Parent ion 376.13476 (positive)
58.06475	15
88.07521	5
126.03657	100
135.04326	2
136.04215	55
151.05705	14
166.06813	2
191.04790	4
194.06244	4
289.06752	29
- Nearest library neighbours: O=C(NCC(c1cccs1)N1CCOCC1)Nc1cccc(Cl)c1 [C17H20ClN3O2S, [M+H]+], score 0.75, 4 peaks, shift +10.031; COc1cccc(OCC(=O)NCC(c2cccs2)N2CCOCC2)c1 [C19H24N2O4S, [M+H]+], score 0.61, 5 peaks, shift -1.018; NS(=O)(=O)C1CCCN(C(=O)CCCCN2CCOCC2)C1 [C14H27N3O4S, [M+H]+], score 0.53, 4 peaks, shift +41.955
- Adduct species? [M+H]+
- Formula: C15H25N3O4S2
- Substructures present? amide; tertiary amine; sulfonamide; morpholine; thiophene
- Annotated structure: CC(C)(NS(C)(=O)=O)C(=O)NCC(c1cccs1)N1CCOCC1
- Instrument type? Orbitrap ID-X
- Which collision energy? NCE 30
